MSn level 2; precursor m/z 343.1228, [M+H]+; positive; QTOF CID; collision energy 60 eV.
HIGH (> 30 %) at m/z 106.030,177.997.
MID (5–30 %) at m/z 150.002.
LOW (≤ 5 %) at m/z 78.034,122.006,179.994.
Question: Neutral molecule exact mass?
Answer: 342.1150
Question: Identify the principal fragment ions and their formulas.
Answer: 177.997 C8H4NO2S+, 150.002 C7H4NOS+, 122.006 C6H4NS+, 78.034 C5H4N+
Question: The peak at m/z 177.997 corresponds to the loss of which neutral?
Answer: C9H15N3
Question: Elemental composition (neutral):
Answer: C17H18N4O2S
Question: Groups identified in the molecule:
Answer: amide; piperidine; furan; imidazole; thiazole
Question: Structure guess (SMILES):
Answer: Cc1nccn1C1CCCN(C(=O)c2csc(-c3ccco3)n2)C1
